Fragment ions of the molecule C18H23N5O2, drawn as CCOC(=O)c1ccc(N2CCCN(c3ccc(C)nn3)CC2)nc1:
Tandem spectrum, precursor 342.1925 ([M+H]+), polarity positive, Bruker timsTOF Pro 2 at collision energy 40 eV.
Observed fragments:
INTENSE (30-100%): 150.1034	122.0720	179.0823. MODERATE (5-30%): 176.1193	151.0509	207.1138	177.0668	148.0879. FAINT (0-5%): 205.0981	296.1518	95.0614	177.1181	136.0877.
